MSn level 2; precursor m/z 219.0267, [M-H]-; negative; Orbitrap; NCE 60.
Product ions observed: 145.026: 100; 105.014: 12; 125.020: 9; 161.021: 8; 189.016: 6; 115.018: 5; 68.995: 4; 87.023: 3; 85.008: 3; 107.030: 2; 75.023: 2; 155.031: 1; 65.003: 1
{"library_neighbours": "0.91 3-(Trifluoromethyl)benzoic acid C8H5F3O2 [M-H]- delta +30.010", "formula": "C9H7F3O3", "fragments": "189.016 C8H4F3O2-, 161.021 C7H4F3O-, 145.026 C7H4F3-, 125.020 C7H3F2-, 115.018 C8H3O-, 68.995 CF3-", "neutral_losses": "CH2O (formaldehyde) to 189.016", "smiles": "COc1cc(C(F)(F)F)ccc1C(=O)O"}
